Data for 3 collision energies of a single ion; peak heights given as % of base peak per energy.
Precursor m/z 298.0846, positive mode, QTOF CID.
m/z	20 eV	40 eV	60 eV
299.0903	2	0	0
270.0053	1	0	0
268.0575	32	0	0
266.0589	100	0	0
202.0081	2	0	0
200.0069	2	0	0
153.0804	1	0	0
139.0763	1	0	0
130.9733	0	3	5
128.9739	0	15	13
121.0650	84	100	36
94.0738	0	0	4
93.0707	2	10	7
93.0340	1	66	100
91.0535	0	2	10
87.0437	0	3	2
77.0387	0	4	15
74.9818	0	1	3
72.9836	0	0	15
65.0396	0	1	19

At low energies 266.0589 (C13H13ClNO3+) dominates the spectrum; 93.0340 (C6H5O+) does so at high energies.
Selected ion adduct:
[M+H]+
Top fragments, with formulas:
266.0589 C13H13ClNO3+; 128.9739 C5H2ClO2+; 121.0650 C8H9O+; 93.0707 C7H9+; 93.0340 C6H5O+; 77.0387 C6H5+; 72.9836 C3H2Cl+; 65.0396 C5H5+
Q: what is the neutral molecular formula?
C14H16ClNO4
Annotated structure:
COC(=O)C1C2CCC(C2)C1NC(=O)c1ccc(Cl)o1
